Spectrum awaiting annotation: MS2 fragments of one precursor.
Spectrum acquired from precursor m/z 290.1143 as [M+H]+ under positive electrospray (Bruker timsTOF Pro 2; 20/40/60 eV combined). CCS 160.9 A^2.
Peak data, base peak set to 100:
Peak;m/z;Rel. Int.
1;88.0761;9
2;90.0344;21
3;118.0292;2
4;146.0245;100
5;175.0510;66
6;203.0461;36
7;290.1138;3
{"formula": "C14H15N3O4", "smiles": "O=C(Cn1c(=O)[nH]c2ccccc2c1=O)N1CCOCC1"}
